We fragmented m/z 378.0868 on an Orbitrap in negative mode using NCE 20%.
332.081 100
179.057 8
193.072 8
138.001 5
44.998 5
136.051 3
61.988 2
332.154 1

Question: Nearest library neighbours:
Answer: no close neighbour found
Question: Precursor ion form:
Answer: [M+HCOO]-
Question: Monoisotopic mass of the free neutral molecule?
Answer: 333.0896
Question: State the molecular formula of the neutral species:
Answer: C14H15N5O3S
Question: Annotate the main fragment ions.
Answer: 332.081 C14H14N5O3S-, 193.072 C8H9N4O2-, 179.057 C7H7N4O2-
Question: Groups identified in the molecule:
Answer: amide, thiophene, imidazole, pyrimidine
Question: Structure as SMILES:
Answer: Cn1c(=O)c2c(ncn2CC(=O)NCc2ccsc2)n(C)c1=O
